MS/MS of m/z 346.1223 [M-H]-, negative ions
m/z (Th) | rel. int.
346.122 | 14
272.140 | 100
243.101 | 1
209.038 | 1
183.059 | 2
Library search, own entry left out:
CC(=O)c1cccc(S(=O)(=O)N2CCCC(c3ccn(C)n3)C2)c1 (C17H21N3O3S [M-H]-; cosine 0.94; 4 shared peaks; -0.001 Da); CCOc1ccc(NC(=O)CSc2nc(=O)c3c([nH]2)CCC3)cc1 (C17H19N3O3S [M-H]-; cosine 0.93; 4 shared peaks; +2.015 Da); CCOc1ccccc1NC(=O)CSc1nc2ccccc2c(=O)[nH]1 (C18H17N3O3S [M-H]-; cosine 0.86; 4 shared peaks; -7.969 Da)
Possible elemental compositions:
C15H23FNO5P (-0.6 ppm), C14H19F2N3O5 (+0.9 ppm), C17H21N3O3S (-2.3 ppm); 38 CHNOPSFCl formulas within 5 ppm
Which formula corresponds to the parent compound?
C17H21N3O3S
Structure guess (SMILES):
CCCc1cc(=O)nc(SCC(=O)Nc2ccc(OCC)cc2)[nH]1
Which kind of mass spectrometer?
Orbitrap ID-X
Which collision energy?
NCE 20
